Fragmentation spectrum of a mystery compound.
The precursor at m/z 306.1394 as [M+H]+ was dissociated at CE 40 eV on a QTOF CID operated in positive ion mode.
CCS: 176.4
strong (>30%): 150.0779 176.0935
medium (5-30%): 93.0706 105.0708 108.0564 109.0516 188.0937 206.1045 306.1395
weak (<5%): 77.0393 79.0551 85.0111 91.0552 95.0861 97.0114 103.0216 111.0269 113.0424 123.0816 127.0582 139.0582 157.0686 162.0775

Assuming [M+H]+, what neutral mass results? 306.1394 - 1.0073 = 305.1321 Da.
Neutral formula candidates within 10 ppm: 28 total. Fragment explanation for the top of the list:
C9H14F3N9 -1.0 ppm, 75%
C14H19N5OS +3.6 ppm, 93%
C11H15N9O2 -9.0 ppm, 81%
C11H15N9O2 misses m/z 113.0424; C14H19N5OS gets it as C6H9S+.
Consensus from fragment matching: C14H19N5OS (+3.6 ppm error, RDBE 8).
Key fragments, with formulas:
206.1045 C9H12N5O+, loss of C5H8S
188.0937 C9H10N5+, loss of C5H10OS
176.0935 C8H10N5+, loss of C6H10OS
150.0779 C6H8N5+, loss of C8H12OS
113.0424 C6H9S+, loss of C8H11N5O
105.0708 C8H9+, loss of C6H11N5OS
93.0706 C7H9+, loss of C7H11N5OS
It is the C14H19N5OS compound drawn as Cc1cc(NC2CCOC3(CCSC3)C2)n2ncnc2n1.
